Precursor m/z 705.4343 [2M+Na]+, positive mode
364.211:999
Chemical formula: C19H27N5O. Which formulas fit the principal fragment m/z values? 364.211 C19H27N5NaO+. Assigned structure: CN(Cc1ncnn1C)C(=O)NCC1CCC(c2ccccc2)CC1. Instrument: Bruker timsTOF Pro 2. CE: 60 eV. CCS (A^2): 266.2.
